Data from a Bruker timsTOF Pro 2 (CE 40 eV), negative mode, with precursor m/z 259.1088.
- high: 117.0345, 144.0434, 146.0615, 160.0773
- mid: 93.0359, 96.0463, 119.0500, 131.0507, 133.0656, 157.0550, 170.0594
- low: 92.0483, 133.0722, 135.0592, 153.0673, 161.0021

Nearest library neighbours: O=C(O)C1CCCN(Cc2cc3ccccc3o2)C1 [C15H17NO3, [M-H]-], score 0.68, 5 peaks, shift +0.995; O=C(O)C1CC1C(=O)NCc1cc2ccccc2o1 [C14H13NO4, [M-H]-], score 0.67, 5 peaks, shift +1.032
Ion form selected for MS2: [M-H]-
Which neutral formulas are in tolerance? C14H16N2O3 (-0.1 ppm), C6H18ClFN6O2 (-1.2 ppm), C9H17ClN6O (+3.2 ppm), C14H19ClF2 (+6.7 ppm); 18 CHNOPSFCl formulas within 10 ppm
Molecular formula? C14H16N2O3
Give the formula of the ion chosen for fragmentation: C14H15N2O3-
What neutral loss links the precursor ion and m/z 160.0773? C4H5NO2
Which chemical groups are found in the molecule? amide; alcohol; secondary amine; benzene ring; pyrrolidine; furan
Putative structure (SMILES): O=C(NCc1cc2ccccc2o1)C1CC(O)CN1
